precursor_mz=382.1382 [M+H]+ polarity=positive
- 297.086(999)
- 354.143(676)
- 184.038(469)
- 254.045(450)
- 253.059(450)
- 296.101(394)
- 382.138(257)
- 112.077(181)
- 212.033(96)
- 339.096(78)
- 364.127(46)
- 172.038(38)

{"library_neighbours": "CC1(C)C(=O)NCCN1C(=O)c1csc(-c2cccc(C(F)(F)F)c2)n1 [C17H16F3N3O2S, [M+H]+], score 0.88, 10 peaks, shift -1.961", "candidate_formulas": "C18H18F3N3O3 (+2.4 ppm), C15H22ClF6NO (+4.0 ppm), C16H23N5O2S2 (+4.2 ppm), C15H20ClF4N5 (-9.0 ppm); 114 CHNOPSFCl formulas within 10 ppm", "formula": "C18H18F3N3O3", "groups": "amide; lactam; benzene ring; piperazine; trifluoromethyl", "smiles": "Cc1oc(-c2cccc(C(F)(F)F)c2)nc1C(=O)N1CCNC(=O)C1(C)C", "instrument": "Bruker timsTOF Pro 2", "collision_energy": "stepped 20/40/60 eV", "ccs": "190.8"}
